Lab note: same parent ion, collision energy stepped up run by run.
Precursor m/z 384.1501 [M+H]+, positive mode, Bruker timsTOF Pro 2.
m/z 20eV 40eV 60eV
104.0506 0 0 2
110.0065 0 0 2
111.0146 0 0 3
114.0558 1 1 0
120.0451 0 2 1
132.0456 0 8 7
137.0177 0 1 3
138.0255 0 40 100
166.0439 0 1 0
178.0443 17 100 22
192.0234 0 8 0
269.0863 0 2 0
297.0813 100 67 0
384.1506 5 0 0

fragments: 297.0813 C15H13N4OS+; 178.0443 C8H8N3S+
formula: C19H21N5O2S
smiles: Cn1cc(-c2csc(CNc3ccc(C(=O)N4CCOCC4)cc3)n2)cn1
name: N-{[4-(1-methyl-1H-pyrazol-4-yl)-1,3-thiazol-2-yl]methyl}-4-(morpholine-4-carbonyl)aniline
